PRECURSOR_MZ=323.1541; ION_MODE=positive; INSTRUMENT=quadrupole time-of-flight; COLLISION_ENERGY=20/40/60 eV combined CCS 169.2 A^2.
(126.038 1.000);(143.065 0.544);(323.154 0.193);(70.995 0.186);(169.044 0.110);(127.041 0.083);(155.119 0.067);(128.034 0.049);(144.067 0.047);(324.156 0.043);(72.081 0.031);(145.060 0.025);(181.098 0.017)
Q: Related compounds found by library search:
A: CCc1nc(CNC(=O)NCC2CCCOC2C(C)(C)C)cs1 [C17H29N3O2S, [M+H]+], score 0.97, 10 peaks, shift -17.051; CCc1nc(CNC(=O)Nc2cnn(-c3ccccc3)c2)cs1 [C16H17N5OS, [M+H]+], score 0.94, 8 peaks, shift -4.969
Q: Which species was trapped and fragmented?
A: [M+H]+
Q: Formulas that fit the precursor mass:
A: C15H22N4O2S (+1.5 ppm), C16H23N2O3P (+6.8 ppm), C8H22F3N6O2P (-8.0 ppm); 39 CHNOPSFCl formulas within 10 ppm
Q: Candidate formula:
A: C15H22N4O2S
Q: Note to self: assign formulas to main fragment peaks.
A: 169.044 C7H9N2OS+, 155.119 C8H15N2O+, 143.065 C6H11N2S+, 126.038 C6H8NS+, 72.081 C4H10N+
Q: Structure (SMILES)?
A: CCc1nc(CNC(=O)NCC2CC(=O)N(C3CC3)C2)cs1
Q: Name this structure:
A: 1-[(1-cyclopropyl-5-oxopyrrolidin-3-yl)methyl]-3-[(2-ethyl-1,3-thiazol-4-yl)methyl]urea
